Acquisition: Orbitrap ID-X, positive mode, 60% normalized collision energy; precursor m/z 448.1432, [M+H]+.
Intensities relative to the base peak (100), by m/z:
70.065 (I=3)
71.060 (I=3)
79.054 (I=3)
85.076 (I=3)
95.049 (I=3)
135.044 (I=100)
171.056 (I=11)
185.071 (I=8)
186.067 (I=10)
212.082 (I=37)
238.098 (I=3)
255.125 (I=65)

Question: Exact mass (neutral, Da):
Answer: 447.1365
Question: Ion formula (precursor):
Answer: C23H22N5O3S+
Question: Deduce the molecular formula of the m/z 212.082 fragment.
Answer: C12H10N3O+
Question: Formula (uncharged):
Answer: C23H21N5O3S
Question: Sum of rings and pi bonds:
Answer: 16
Question: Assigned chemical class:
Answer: Organoheterocyclic compounds > Diazinanes > Piperazines
Question: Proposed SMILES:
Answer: S=C(NCc1ccc2c(c1)OCO2)N1CCN(c2ncnc3c2oc2ccccc23)CC1
Question: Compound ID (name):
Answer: Amuvatinib
